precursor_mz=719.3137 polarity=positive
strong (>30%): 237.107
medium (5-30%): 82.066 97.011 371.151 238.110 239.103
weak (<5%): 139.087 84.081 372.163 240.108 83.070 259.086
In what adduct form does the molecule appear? [2M+Na]+
Empirical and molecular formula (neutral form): C17H24N4O2S
Annotate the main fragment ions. 139.087 C7H11N2O+, 97.011 C5H5S+, 82.066 C5H8N+
Deduced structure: CC(C)c1nc(C2CCCN2CC(=O)N(C)Cc2ccsc2)no1
Which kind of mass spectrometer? Bruker timsTOF Pro 2
Which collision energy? 60 eV
CCS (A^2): 260.1
